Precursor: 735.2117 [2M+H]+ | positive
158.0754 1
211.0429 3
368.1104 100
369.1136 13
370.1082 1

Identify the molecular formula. C16H21N3O3S2
Proper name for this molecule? N-(5-tert-butyl-1,3,4-thiadiazol-2-yl)-2,2-dimethyl-2,3-dihydro-1-benzofuran-7-sulfonamide
Connectivity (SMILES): CC1(C)Cc2cccc(S(=O)(=O)Nc3nnc(C(C)(C)C)s3)c2O1
Which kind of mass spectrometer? Bruker timsTOF Pro 2
Which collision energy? 40 eV
CCS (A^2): 256.4
